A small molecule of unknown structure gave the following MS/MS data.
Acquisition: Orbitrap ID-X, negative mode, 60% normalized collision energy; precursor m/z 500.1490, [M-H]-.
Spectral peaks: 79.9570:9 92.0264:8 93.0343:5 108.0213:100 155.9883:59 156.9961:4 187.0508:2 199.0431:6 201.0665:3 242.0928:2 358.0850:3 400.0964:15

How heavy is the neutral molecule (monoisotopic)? 501.1570. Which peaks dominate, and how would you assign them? 400.0964 C19H18N3O5S-; 199.0431 C9H11O3S-; 156.9961 C6H5O3S-; 93.0343 C6H5O-; 79.9570 O3S-. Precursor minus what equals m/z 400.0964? C5H8O2. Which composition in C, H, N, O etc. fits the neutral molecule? C24H27N3O7S. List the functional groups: carboxylic acid; aniline nitrogen; sulfonamide; benzene ring; piperazine. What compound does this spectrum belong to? Asapiprant. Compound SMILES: CC(C)Oc1ccc(S(=O)(=O)N2CCN(c3ccc(-c4ncco4)c(OCC(=O)O)c3)CC2)cc1.
